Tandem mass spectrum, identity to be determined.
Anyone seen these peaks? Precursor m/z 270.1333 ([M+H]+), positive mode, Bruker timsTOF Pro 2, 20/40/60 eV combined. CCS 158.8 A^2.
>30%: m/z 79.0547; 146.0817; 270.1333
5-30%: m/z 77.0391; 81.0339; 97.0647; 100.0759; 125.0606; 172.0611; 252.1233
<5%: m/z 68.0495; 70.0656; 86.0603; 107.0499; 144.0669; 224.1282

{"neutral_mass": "269.1263", "precursor_ion": "C13H20NO5+", "fragments": "146.0817 C6H12NO3+, 100.0759 C5H10NO+, 79.0547 C6H7+", "formula": "C13H19NO5", "rdbe": "5", "groups": "carboxylic acid, amide, methoxy, pyrrolidine", "smiles": "C1(OC)(C(=O)O)CCN(C(=O)C2CC3CCC2O3)C1"}
